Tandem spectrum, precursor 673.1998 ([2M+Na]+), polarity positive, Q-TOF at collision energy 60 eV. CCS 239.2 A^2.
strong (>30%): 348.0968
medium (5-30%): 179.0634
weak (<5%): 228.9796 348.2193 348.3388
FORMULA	C15H17F2N3OS
RDBE	8
SMILES	CCc1nc(C(C)NC(=O)NCc2cc(F)cc(F)c2)cs1
NAME	1-[(3,5-difluorophenyl)methyl]-3-[1-(2-ethyl-1,3-thiazol-4-yl)ethyl]urea
